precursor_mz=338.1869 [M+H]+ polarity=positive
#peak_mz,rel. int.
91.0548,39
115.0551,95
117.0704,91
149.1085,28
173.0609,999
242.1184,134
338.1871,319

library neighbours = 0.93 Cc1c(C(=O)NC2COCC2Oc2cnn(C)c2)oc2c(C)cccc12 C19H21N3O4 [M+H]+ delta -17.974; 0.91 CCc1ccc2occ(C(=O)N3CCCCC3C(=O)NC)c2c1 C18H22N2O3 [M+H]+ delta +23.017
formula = C20H23N3O2
smiles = Cc1n[nH]c(C)c1C1CCCN1C(=O)c1oc2c(C)cccc2c1C
name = 4-[1-(3,7-dimethyl-1-benzofuran-2-carbonyl)pyrrolidin-2-yl]-3,5-dimethyl-1H-pyrazole
instrument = Bruker timsTOF Pro 2
collision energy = 20/40/60 eV combined
ccs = 189.5
